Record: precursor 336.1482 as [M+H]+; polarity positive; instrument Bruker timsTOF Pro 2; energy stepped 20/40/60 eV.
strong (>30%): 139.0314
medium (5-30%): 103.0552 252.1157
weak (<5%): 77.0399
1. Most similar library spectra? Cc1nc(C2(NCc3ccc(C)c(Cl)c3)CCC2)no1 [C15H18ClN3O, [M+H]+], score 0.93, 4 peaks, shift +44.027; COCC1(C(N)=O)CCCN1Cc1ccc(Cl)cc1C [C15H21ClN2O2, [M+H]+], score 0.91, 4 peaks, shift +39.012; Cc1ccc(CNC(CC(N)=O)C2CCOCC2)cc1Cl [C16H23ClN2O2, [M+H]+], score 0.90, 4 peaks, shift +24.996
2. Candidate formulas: C14H23ClFN3O3 (-0.8 ppm), C17H22ClN3O2 (+2.6 ppm), C15H18F5N3 (-3.5 ppm), C14H26Cl2F3N (+4.4 ppm); 49 CHNOPSFCl formulas within 10 ppm
3. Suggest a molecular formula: C17H22ClN3O2
4. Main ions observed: 252.1157 C14H19ClNO+, 139.0314 C8H8Cl+, 103.0552 C8H7+
5. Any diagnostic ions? 77.0399 = phenyl
6. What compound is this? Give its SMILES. Cc1noc(C(NCc2ccc(Cl)cc2C)C2CCOCC2)n1
